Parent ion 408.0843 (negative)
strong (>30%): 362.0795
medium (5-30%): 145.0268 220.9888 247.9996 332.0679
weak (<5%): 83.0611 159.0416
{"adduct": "[M+HCOO]-", "candidate_formulas": "C14H16F3N3O3S (-1.0 ppm), C15H20F2NO3PS (-2.4 ppm), C22H18ClNS (+3.4 ppm), C13H24Cl2FNO3S (+6.3 ppm); 116 CHNOPSFCl formulas within 10 ppm", "formula": "C14H16F3N3O3S", "fragments": "362.0795 C14H15F3N3O3S-, 332.0679 C13H13F3N3O2S-, 220.9888 C8H4F3O2S-", "neutral_losses": "CH2O2 (formic acid from the adduct) to 362.0795", "groups": "sulfone, alcohol, benzene ring, trifluoromethyl", "smiles": "CCCn1c(CO)nnc1S(=O)(=O)Cc1ccccc1C(F)(F)F", "instrument": "Bruker timsTOF Pro 2", "collision_energy": "stepped 20/40/60 eV", "ccs": "251.8"}
